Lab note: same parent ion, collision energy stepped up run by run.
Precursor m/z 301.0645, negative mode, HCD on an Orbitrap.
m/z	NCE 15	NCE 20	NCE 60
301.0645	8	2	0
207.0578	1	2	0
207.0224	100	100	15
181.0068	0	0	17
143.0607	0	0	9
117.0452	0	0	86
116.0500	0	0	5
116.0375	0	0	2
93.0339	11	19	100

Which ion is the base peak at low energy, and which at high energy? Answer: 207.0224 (C9H7N2O2S-) and 93.0339 (C6H5O-), respectively.
Q: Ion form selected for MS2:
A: [M-H]-
Q: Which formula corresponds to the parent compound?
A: C15H14N2O3S
Q: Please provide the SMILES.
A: c1ccccc1OCCS(=O)(=O)c1nc2ccccc2[nH]1
